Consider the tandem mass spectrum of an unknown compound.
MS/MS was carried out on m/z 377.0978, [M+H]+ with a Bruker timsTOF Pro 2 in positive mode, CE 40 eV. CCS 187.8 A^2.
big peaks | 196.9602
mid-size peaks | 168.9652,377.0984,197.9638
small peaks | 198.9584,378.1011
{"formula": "C17H21BrN4O", "smiles": "Cc1cc(C(=O)N2CCn3c(CC(C)C)nnc3C2)ccc1Br"}
